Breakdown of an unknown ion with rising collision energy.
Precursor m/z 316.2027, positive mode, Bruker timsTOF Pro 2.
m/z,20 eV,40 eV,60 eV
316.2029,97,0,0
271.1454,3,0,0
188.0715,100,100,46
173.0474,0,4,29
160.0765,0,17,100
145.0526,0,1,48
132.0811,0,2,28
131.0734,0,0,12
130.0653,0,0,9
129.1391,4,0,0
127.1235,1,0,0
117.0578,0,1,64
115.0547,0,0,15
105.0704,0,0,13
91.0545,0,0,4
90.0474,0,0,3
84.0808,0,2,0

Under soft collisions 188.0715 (C11H10NO2+) leads; under hard collisions 160.0765 (C10H10NO+) leads.
1. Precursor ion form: [M+H]+
2. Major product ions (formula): 188.0715 C11H10NO2+, 173.0474 C10H7NO2+, 160.0765 C10H10NO+, 145.0526 C9H7NO+, 132.0811 C9H10N+, 131.0734 C9H9N+, 117.0578 C8H7N+, 115.0547 C9H7+
3. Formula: C18H25N3O2
4. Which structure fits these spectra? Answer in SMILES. CN(C)C1CCN(C(=O)c2ccc3c(c2)C(C)(C)C(=O)N3)CC1
